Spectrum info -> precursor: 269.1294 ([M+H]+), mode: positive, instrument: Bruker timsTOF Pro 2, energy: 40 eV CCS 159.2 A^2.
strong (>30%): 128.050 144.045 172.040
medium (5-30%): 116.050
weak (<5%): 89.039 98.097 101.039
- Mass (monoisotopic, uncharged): 268.1212
- formula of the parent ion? C16H17N2O2+
- Assigned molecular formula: C16H16N2O2
- Proposed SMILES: C=CCN(CC=C)C(=O)c1c(O)cnc2ccccc12
- Compound: 3-hydroxy-N,N-bis(prop-2-en-1-yl)quinoline-4-carboxamide
